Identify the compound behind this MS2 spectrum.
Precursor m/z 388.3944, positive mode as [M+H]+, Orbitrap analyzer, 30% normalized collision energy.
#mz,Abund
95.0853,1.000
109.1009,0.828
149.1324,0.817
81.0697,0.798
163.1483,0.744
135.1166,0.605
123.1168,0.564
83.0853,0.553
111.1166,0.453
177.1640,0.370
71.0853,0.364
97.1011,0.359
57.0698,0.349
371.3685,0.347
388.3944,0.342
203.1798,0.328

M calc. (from [M+H]+): 388.3944 - 1.0073 = 387.3871 Da
Tolerance 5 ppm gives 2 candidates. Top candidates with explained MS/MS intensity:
C24H50FNO -1.3 ppm, 13%
C27H49N +1.6 ppm, 100%
Highest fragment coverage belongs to C27H49N, which deviates by +1.6 ppm and has RDBE 4.
Candidate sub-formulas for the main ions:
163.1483 C12H19+, loss of C15H31N
149.1324 C11H17+, loss of C16H33N
135.1166 C10H15+, loss of C17H35N
123.1168 C9H15+, loss of C18H35N
109.1009 C8H13+, loss of C19H37N
95.0853 C7H11+, loss of C20H39N
81.0697 C6H9+, loss of C21H41N
What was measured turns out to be CC(C)CCCC(C)C1CCC2C3CCC4CC(N)CCC4(C)C3CCC12C, i.e. C27H49N.
